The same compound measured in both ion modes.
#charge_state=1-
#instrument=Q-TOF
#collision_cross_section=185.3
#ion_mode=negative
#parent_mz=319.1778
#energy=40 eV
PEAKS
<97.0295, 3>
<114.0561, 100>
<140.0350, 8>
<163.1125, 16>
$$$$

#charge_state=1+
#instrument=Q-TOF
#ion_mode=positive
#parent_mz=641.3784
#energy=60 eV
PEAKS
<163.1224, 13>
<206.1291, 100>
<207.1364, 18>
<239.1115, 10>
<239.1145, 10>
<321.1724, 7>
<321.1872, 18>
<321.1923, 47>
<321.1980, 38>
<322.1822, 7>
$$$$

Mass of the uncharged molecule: 320.1851 from 319.1778 as [M-H]-, 320.1856 from 641.3784 as [2M+H]+.
Question: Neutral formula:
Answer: C16H24N4O3
Question: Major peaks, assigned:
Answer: from the [2M+H]+ precursor, 321.1923 C16H25N4O3+; 239.1145 C10H15N4O3+; 206.1291 C11H16N3O+; 163.1224 C10H15N2+
Question: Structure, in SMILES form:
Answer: Cn1cc(NC(=O)NC2CC(C(=O)O)C2)c(C2CCCCC2)n1
Question: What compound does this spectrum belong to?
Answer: 3-{[(3-cyclohexyl-1-methyl-1H-pyrazol-4-yl)carbamoyl]amino}cyclobutane-1-carboxylic acid
